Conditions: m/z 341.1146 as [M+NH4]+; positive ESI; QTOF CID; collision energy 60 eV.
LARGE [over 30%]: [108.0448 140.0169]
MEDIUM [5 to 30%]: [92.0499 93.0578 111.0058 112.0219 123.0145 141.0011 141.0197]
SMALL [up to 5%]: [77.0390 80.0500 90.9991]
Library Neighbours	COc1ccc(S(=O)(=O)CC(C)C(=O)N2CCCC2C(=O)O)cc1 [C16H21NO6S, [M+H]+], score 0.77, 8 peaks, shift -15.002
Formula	C13H16F3NO3S
Fragments	140.0169 C6H6NOS+; 111.0058 C3H2F3O+; 93.0578 C6H7N+
Diagnostic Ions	77.0390 = phenyl
Smiles	FC(F)(F)CC(=O)Nc1ccc(S(=O)(=O)C(C)(C)C)cc1
